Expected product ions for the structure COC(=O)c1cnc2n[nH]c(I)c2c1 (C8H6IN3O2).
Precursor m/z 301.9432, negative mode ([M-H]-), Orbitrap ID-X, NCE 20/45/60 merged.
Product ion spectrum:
#1 (174.0299, 100) <C8H4N3O2->
#2 (301.9421, 95) <C8H5IN3O2->
#3 (65.9979, 22)
#4 (126.9042, 19) <I->
#5 (116.0247, 16) <C6H2N3->
#6 (144.0195, 8) <C7H2N3O->
#7 (175.0378, 8) <C8H5N3O2->
#8 (90.0216, 7)
